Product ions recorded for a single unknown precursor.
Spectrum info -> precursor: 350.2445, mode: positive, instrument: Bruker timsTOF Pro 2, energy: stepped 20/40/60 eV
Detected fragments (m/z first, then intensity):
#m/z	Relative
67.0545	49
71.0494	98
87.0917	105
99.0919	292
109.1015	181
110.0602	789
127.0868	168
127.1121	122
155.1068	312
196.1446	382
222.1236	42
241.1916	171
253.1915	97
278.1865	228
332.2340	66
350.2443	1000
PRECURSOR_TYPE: [M+H]+
What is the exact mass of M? 349.2365
Assign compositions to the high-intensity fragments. 278.1865 C15H24N3O2+, 241.1916 C13H25N2O2+, 196.1446 C10H18N3O+, 155.1068 C9H15O2+, 127.0868 C6H11N2O+, 110.0602 C6H8NO+, 109.1015 C8H13+, 99.0919 C5H11N2+
Formula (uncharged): C19H31N3O3
Total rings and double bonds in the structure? 6
2D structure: Cc1nc(CN2CCN(C(=O)C3CCCOC3C(C)C)CC2)oc1C
